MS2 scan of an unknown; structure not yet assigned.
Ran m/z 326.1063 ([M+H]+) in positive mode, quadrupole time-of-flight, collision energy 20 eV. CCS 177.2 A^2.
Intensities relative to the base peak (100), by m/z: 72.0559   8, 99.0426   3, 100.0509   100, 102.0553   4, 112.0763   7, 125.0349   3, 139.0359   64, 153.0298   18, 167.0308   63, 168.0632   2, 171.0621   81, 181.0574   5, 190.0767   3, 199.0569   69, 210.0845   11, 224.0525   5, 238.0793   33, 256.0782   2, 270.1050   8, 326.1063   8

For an [M+H]+ ion, the uncharged species has mass 326.1063 - 1.0073 = 325.0990 Da.
Formula: C13H13F2N5O3, +1.2 ppm, RDBE 9 (one of 58 candidates at 10 ppm).
My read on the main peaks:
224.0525 C11H8F2NO2+, loss of C2H6N4O
199.0569 C10H9F2O2+, loss of C3H5N5O
171.0621 C9H9F2O+, loss of C4H5N5O2
167.0308 C9H5F2O+, loss of C4H9N5O2
139.0359 C8H5F2+, loss of C5H9N5O3
Structural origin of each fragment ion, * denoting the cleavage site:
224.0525 *CC(=O)NC(C)(C(*)=O)c1cc(F)ccc1F
199.0569 *C(C)(C(=O)OC)c1cc(F)ccc1F
171.0621 *C(=O)C(*)(C)c1cc(F)ccc1F
167.0308 *C(=O)C(*)(C)c1cc(F)ccc1F
The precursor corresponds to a C13H13F2N5O3 species with structure COC(=O)C(C)(NC(=O)Cn1cnnn1)c1cc(F)ccc1F.
